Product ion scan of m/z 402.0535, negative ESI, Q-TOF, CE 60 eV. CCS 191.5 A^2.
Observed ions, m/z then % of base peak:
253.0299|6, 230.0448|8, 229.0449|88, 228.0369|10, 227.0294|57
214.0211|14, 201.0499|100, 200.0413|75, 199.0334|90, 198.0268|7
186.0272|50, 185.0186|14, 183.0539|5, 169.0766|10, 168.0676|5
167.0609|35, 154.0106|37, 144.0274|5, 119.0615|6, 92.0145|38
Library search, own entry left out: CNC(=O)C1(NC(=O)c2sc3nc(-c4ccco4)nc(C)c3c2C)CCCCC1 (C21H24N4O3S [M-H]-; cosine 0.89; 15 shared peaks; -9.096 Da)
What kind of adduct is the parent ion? [M-H]-
Proposed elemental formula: C19H12F3N3O2S
Elucidated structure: c1cc(F)c(F)c(F)c1NC(=O)c1sc2nc(-c3ccco3)nc(C)c2c1C
